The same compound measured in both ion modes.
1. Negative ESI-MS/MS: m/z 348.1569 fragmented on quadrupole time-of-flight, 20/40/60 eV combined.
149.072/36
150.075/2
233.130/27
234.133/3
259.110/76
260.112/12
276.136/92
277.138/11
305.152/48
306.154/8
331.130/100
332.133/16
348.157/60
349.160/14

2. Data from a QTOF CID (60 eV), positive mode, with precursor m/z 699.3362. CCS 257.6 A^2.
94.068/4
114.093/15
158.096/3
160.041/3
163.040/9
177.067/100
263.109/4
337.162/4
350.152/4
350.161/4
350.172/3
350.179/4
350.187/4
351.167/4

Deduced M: 349.1642 from 348.1569 as [M-H]-, 349.1645 from 699.3362 as [2M+H]+.
formula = C17H23N3O5
fragments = from the [2M+H]+ precursor, 177.067 C9H9N2O2+; 163.040 C9H7O3+; 114.093 C6H12NO+
smiles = NC(=O)NCc1ccc(C(=O)N(CCC(=O)O)CC2CCCO2)cc1
